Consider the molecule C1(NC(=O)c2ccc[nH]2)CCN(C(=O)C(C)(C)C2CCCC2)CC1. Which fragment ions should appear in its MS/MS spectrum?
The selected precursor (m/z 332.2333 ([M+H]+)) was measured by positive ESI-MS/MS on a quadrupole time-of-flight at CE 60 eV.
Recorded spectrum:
MZ:
69.0702; 84.0811; 94.0293; 111.1180; 101.1088; 67.0542
abundance:
100; 32; 22; 7; 4; 3
ion:
C5H9+; C5H10N+; C5H4NO+; C8H15+; C5H13N2+; C5H7+
